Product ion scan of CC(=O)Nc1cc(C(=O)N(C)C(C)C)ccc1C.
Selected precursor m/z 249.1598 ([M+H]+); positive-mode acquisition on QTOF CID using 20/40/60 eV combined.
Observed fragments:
mz,intensity,formula
77.0389,9,C6H5+
93.0578,18,
108.0813,25,C7H10N+
148.0765,17,C9H10NO+
150.0920,14,C9H12NO+
176.0715,100,C10H10NO2+
207.1139,31,C11H15N2O2+
249.1606,49,C14H21N2O2+
CCS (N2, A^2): 159.5
